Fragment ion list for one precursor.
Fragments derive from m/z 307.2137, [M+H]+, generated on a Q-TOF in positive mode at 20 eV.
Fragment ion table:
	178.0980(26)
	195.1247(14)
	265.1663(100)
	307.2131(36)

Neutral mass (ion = [M+H]+): 307.2137 - 1.0073 = 306.2064 Da.
formula_candidates=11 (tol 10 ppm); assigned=C16H26N4O2; error=+2.8 ppm; rdbe=6
Identify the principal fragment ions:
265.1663 C13H21N4O2+, loss of propene (C3H6)
195.1247 C9H15N4O+, loss of C7H12O
178.0980 C9H12N3O+, loss of C7H15NO
Structural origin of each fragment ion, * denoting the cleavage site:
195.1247 *NC1CCCN(c2cncc(O*)n2)C1
Final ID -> CCCC(=O)NC1CCCN(c2cncc(OC(C)C)n2)C1 | C16H26N4O2
